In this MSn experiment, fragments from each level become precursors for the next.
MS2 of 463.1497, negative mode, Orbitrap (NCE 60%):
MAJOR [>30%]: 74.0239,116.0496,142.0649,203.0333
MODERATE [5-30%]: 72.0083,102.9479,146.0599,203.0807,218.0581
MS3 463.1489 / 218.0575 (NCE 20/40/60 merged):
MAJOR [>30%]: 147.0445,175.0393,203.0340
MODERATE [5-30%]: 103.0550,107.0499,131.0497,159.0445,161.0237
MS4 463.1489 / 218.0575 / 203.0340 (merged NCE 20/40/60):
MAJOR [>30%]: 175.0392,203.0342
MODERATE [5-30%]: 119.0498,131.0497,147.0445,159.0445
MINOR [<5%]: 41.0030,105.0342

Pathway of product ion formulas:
C25H23N2O7-, minus C13H13N2O3 gives C12H10O4-, minus CH3 gives C11H7O4-
Q: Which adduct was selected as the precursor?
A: [M-H]-
Q: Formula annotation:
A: C25H24N2O7
Q: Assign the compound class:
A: Carboxylic acids and derivatives
Q: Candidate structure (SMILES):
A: COc1cc2oc(=O)c(CC(=O)NC(Cc3c[nH]c4ccccc34)C(=O)O)c(C)c2cc1OC
